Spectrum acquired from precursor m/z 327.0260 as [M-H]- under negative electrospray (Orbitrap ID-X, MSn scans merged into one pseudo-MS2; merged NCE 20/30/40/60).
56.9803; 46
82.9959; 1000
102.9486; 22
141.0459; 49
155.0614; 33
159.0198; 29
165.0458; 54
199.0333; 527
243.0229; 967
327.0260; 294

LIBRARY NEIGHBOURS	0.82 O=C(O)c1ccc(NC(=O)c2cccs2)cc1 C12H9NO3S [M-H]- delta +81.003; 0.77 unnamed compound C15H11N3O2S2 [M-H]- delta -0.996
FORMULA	C16H12N2O2S2
PRECURSOR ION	C16H11N2O2S2-
FRAGMENTS	243.0229 C12H7N2O2S-; 199.0333 C11H7N2S-; 82.9959 C4H3S-
SMILES	O=C(Nc1ccccc1NC(=O)c1cccs1)c1cccs1
